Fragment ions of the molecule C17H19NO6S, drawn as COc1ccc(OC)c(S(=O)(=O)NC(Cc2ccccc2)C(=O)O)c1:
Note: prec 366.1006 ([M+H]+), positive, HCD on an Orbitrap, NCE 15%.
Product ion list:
tall at m/z 120.0803 [C8H10N+] 320.0951 [C16H18NO4S+].
medium at m/z 119.0725 [C8H9N+] 185.0263 [C8H9O3S+].
short at m/z 109.0642 [C7H9O+] 134.0596 [C8H8NO+] 137.0593 [C8H9O2+] 138.0672 [C8H10O2+] 201.0215 [C8H9O4S+] 217.0604 219.0321 256.1328.
